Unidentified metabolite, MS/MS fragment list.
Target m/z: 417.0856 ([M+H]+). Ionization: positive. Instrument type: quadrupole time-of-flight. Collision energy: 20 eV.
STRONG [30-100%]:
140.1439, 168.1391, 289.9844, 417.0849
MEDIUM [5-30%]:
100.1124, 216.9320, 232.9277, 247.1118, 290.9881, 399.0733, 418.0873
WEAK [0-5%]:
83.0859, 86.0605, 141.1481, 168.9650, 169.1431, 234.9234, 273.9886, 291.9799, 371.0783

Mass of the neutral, [M+H]+ basis: 417.0856 - 1.0073 = 416.0783 Da
The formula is C17H25BrN2O3S (+3.4 ppm, RDBE 6).
Product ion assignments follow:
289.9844 C10H13BrNO2S+, loss of C7H13NO
216.9320 C7H6BrOS+, loss of C10H20N2O2
168.1391 C10H18NO+, loss of C7H8BrNO2S
140.1439 C9H18N+, loss of C8H8BrNO3S
100.1124 C6H14N+, loss of C11H12BrNO3S
Substructure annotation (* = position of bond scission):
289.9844 *C(C)(C)NS(=O)(=O)c1ccc(Br)cc1C
168.1391 *C(C)(C)C(=O)NCC1CCCC1
100.1124 *NCC1CCCC1
Everything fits 2-(4-bromo-2-methylbenzenesulfonamido)-N-(cyclopentylmethyl)-2-methylpropanamide, C17H25BrN2O3S, SMILES Cc1cc(Br)ccc1S(=O)(=O)NC(C)(C)C(=O)NCC1CCCC1.
